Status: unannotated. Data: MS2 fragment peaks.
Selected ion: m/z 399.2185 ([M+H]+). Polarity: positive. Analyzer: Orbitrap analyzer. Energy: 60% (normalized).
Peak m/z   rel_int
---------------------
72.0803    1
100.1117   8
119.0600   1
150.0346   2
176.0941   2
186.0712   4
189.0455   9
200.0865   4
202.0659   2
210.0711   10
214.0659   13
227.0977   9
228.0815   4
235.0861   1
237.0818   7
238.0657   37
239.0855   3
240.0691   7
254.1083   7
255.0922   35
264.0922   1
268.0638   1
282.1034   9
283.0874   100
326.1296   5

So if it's [M+H]+, the molecule itself is 399.2185 - 1.0073 = 398.2112 Da.
Against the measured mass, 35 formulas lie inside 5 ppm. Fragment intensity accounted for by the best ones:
C15H35N4O4PS -1.1 ppm, 94%
C22H27FN4O2 -1.5 ppm, 98%
C16H35ClN4O3S -1.5 ppm, 97%
Tie-break: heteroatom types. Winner C22H27FN4O2 (-1.5 ppm, RDBE 11); runner-up C16H35ClN4O3S needs more element kinds.
Top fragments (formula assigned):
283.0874 C16H12FN2O2+, loss of C6H16N2
282.1034 C16H13FN3O+, loss of C6H15NO
254.1083 C15H13FN3+, loss of C7H15NO2
240.0691 C14H9FN2O+, loss of C8H19N2O
238.0657 C15H9FNO+, loss of C7H19N3O
237.0818 C15H10FN2+, loss of C7H18N2O2
227.0977 C14H12FN2+, loss of C8H16N2O2
210.0711 C14H9FN+, loss of C8H19N3O2
100.1117 C6H14N+, loss of C16H14FN3O2
Substructures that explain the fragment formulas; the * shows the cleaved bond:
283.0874 *C(=O)c1c(C)[nH]c(C=C2C(=O)Nc3ccc(F)cc32)c1C
100.1117 *CCN(CC)CC
Class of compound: Indolines
Top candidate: Sunitinib, C22H27FN4O2, SMILES CCN(CC)CCNC(=O)c1c(C)[nH]c(C=C2C(=O)Nc3ccc(F)cc32)c1C
